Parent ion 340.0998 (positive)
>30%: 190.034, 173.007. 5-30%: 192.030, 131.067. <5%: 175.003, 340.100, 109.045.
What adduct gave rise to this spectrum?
[M+H]+
Q: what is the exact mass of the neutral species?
339.0916
Candidate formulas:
C14H17F4NO2S (+2.7 ppm), C14H20F3NOS2 (-3.9 ppm), C17H16F3NOS (+6.1 ppm), C9H12F3N7O4 (+6.6 ppm); 79 CHNOPSFCl formulas within 10 ppm
Which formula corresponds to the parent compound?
C14H17F4NO2S
Best-matching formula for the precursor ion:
C14H18F4NO2S+
Structure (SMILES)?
N(C1CCCCC1C(F)(F)F)S(=O)(=O)c1cc(C)ccc1F
MS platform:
Bruker timsTOF Pro 2
CE:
20 eV
CCS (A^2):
163.8
